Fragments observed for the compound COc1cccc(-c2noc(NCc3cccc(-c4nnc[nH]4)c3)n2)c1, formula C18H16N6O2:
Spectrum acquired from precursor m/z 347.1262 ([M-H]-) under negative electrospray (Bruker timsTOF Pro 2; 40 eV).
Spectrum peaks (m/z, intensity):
(104.039 : 4)|(132.034 : 17)|(133.042 : 11) C7H5N2O-|
(144.057 : 24) C8H6N3-|(147.056 : 5) C8H7N2O-|(156.057 : 3) C9H6N3-|
(157.065 : 44)|(169.052 : 8)|(171.068 : 28) C9H7N4-|
(198.079 : 25)|(199.063 : 100)
CCS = 186.6
